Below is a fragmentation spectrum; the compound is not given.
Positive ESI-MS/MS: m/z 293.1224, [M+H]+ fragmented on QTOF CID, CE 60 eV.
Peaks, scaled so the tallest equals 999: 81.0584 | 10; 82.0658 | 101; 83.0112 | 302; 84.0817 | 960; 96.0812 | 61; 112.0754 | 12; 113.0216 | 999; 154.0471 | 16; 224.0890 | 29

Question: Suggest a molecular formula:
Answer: C11H15F3N4O2
Question: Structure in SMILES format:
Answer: C(=O)(COCC(F)(F)F)N1CCCC1Cn1ccnn1
